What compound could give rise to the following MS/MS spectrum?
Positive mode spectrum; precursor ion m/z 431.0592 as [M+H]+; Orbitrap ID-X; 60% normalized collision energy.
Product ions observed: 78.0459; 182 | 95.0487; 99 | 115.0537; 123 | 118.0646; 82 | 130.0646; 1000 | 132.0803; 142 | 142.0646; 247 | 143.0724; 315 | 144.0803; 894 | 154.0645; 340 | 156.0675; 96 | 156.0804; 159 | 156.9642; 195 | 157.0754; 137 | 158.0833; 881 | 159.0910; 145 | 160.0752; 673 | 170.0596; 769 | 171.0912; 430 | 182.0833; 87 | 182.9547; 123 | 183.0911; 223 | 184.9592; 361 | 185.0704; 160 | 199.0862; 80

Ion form [M+H]+; neutral M computed as 431.0592 - 1.0073 = 430.0519.
The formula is C20H19BrN2O4 (-2.1 ppm, RDBE 12).
Main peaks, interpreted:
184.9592 C7H6BrO+, loss of C13H14N2O3
171.0912 C11H11N2+, loss of C9H9BrO4
170.0596 C11H8NO+, loss of C9H12BrNO3
160.0752 C10H10NO+, loss of C10H10BrNO3
158.0833 C10H10N2+, loss of C10H10BrO4
154.0645 C11H8N+, loss of C9H12BrNO4
144.0803 C10H10N+, loss of C10H10BrNO4
143.0724 C10H9N+, loss of C10H11BrNO4
130.0646 C9H8N+, loss of C11H12BrNO4; indolylmethyl (quinolinium)
Rough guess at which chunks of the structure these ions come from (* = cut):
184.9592 *COc1ccc(Br)cc1
170.0596 *C(=O)C(*)Cc1c[nH]c2ccccc12
158.0833 *NC(*)Cc1c[nH]c2ccccc12
144.0803 *C(*)Cc1c[nH]c2ccccc12
Spectrum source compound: COC(=O)C(Cc1c[nH]c2ccccc12)NC(=O)COc1ccc(Br)cc1, C20H19BrN2O4.
